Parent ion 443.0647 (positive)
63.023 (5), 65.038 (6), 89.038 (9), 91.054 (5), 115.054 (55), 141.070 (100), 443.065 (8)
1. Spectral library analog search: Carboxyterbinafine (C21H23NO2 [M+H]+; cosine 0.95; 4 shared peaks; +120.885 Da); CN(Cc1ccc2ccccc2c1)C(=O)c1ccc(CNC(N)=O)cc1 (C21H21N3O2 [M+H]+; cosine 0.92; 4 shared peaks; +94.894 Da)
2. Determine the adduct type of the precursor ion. [M+H]+
3. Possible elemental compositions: C22H19ClN2O2S2 (-0.5 ppm), C19H20ClO8P (-2.3 ppm), C16H21ClFO9P (-4.9 ppm); 189 CHNOPSFCl formulas within 5 ppm
4. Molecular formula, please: C22H19ClN2O2S2
5. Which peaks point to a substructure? 91.054 = benzyl/tropylium
6. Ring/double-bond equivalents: 14
7. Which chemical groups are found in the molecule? sulfone; aniline nitrogen; thioether; benzene ring; aryl chloride
8. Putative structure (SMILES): O=S1(=O)CC2N=C(SCc3cccc4ccccc34)N(c3ccc(Cl)cc3)C2C1
9. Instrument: Orbitrap ID-X, MSn scans merged into one pseudo-MS2
10. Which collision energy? NCE 20/30/40/60 merged
